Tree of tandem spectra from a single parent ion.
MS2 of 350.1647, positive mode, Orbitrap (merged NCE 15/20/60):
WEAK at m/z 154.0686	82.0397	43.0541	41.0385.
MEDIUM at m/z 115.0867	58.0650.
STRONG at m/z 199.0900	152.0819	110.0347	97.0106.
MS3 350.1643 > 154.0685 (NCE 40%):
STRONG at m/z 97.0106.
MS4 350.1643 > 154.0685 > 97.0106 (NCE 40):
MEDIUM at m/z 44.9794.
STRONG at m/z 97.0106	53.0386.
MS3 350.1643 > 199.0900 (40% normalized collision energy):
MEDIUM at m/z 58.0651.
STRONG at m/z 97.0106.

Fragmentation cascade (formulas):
C16H24N5O2S+ -(C8H12N4O2)-> C8H12NS+ -(C3H7N)-> C5H5S+
C16H24N5O2S+ -(C7H9N3O)-> C9H15N2OS+
adduct: [M+H]+
formula: C16H23N5O2S
smiles: CCCn1nccc1NC(=O)NC(CC)C(=O)NCc1cccs1
